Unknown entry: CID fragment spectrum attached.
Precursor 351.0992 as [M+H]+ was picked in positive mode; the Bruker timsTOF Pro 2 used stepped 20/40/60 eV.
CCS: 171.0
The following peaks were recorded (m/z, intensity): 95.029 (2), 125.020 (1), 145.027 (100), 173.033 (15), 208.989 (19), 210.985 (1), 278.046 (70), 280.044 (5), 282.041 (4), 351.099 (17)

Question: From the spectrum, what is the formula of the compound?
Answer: C14H17F3N2O3S
Question: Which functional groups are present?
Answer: amide; sulfonamide; benzene ring; pyrrolidine; trifluoromethyl
Question: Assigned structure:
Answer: CN(C)C(=O)C1CCCN1S(=O)(=O)c1cccc(C(F)(F)F)c1
